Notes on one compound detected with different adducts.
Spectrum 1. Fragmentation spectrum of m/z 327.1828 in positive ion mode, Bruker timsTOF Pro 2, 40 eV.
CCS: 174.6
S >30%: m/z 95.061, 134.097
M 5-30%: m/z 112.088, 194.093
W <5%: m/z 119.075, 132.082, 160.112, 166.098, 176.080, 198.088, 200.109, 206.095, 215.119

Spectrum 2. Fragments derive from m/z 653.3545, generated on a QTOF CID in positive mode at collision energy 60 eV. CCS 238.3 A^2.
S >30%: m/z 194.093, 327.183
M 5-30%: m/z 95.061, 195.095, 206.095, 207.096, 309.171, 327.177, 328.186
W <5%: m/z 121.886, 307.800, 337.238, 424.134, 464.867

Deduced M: 326.1755 from 327.1828 as [M+H]+, 326.1736 from 653.3545 as [2M+H]+.
1. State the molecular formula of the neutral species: C18H22N4O2
2. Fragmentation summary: from the [M+H]+ precursor, 194.093 C9H12N3O2+; 134.097 C9H12N+; 112.088 C5H10N3+; 95.061 C5H7N2+
3. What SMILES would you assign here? CCc1ccc(N2CC(C(=O)NCCc3ncc[nH]3)CC2=O)cc1
4. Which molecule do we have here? 1-(4-ethylphenyl)-N-[2-(1H-imidazol-2-yl)ethyl]-5-oxopyrrolidine-3-carboxamide
